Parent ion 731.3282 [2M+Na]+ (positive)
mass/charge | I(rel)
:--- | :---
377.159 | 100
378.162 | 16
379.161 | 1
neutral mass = 354.1692
formula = C19H22N4O3
precursor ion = C38H44N8NaO6+
rdbe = 11
instrument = Bruker timsTOF Pro 2
collision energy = 20 eV
ccs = 267.1
